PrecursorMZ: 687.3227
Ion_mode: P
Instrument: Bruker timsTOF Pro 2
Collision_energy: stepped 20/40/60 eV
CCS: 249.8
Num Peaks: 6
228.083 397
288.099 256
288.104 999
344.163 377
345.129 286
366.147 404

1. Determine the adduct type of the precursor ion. [2M+H]+
2. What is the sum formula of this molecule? C15H25N3O4S
3. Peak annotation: 344.163 C15H26N3O4S+
4. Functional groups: ester; sulfonamide; piperidine; pyrazole
5. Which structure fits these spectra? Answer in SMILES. n1(C)nccc1S(=O)(=O)N1CCCCC1CC(=O)OC(C)(C)C
6. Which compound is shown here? tert-butyl 2-{1-[(1-methyl-1H-pyrazol-5-yl)sulfonyl]piperidin-2-yl}acetate
